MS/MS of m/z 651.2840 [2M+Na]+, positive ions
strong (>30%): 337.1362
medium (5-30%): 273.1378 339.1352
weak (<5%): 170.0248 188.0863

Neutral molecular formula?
C15H23FN2O2S
Which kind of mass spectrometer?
Bruker timsTOF Pro 2
Energy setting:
40 eV
CCS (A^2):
253.4
